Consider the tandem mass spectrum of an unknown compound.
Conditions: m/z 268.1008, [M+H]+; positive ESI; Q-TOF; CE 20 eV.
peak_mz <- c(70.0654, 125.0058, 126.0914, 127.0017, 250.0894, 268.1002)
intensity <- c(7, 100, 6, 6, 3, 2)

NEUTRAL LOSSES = H2O (water) to 250.0894
FORMULA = C13H17NO3S
SMILES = Cc1cscc1C(=O)N(CC(C)C(=O)O)C1CC1
